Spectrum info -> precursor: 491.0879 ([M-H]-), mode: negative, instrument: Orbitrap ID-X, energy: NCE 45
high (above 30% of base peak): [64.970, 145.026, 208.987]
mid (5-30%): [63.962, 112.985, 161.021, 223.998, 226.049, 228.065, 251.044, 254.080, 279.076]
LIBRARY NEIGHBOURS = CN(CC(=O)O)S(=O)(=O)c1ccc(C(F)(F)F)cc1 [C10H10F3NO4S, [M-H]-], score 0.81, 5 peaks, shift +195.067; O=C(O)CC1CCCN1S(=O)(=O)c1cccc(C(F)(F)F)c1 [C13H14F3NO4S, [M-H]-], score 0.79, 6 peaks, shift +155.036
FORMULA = C23H19F3N2O5S
FRAGMENTS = 64.970 HO2S-; 63.962 O2S-
SMILES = O=C(Nc1ccc2c(c1)OCCO2)c1ccc(CNS(=O)(=O)c2cccc(C(F)(F)F)c2)cc1
